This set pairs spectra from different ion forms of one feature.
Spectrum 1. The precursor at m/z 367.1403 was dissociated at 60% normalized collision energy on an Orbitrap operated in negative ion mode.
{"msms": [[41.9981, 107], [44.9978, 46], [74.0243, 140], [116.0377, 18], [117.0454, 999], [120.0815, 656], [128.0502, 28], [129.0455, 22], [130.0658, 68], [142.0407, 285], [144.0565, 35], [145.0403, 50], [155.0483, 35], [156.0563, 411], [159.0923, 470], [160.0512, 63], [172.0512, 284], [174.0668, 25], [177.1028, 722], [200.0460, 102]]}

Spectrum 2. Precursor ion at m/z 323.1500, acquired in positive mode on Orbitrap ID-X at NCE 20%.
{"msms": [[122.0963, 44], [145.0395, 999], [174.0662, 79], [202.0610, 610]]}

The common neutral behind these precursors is 322.1421 from 367.1403 as [M+HCOO]-, 322.1427 from 323.1500 as [M+H]+.
- Elemental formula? C18H18N4O2
- Assign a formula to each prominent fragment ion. from the [M+H]+ precursor, 202.0610 C10H8N3O2+, 174.0662 C9H8N3O+, 145.0395 C8H5N2O+, 122.0963 C8H12N+
- Structural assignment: Cc1cccc(C)c1NC(=O)CNC(=O)c1ccc2[nH]ncc2c1
